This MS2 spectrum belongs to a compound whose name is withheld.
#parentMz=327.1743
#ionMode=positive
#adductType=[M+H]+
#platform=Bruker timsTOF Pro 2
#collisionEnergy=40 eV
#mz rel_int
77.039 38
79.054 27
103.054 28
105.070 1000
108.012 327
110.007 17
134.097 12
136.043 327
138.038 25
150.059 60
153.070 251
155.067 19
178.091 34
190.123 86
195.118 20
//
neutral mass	326.1664
fragments	190.123 C12H16NO+, 178.091 C7H16NO2S+, 150.059 C5H12NO2S+, 136.043 C4H10NO2S+, 108.012 C2H6NO2S+, 105.070 C8H9+, 77.039 C6H5+
formula	C16H26N2O3S
smiles	c1ccc(CC(=O)NCCCN(C(C)C)S(C)(=O)=O)c(C)c1
